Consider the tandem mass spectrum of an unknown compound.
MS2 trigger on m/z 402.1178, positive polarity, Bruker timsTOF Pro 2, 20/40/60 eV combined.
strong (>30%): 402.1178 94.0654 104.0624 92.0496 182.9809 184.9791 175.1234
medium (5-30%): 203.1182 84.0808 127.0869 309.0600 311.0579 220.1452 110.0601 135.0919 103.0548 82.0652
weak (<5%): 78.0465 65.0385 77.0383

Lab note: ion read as [M+H]+, so M = 402.1178 - 1.0073 = 401.1105 Da.
Allowing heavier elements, C20H24BrN3O fits at +0.6 ppm (RDBE 10).
MS2 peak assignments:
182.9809 C8H8Br+, loss of C12H17N3O
175.1234 C11H15N2+, loss of C9H10BrNO
104.0624 C8H8+, loss of C12H17BrN3O
94.0654 C6H8N+, loss of C14H17BrN2O
92.0496 C6H6N+, loss of C14H19BrN2O
The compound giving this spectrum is N-[1-(4-bromophenyl)ethyl]-1-[(pyridin-3-yl)methyl]piperidine-3-carboxamide, C20H24BrN3O, SMILES CC(NC(=O)C1CCCN(Cc2cccnc2)C1)c1ccc(Br)cc1.
